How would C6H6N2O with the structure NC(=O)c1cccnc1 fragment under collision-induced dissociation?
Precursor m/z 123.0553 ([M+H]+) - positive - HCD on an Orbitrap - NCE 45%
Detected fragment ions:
tall [> 30 %] | 80.049 96.044
medium [5–30 %] | 53.038 78.034 123.055
